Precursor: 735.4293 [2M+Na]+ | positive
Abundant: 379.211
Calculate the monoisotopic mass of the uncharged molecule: 356.2212. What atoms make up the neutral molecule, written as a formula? C20H28N4O2. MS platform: Bruker timsTOF Pro 2. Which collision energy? 20 eV. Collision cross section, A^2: 259.7.
